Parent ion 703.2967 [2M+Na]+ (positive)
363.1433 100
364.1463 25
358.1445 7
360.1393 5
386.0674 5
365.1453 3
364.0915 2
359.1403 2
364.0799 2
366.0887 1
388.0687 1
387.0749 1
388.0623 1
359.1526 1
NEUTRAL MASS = 340.1535
FORMULA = C18H20N4O3
FRAGMENTS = 363.1433 C18H20N4NaO3+
INSTRUMENT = Bruker timsTOF Pro 2
COLLISION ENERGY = 20 eV
CCS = 264.0
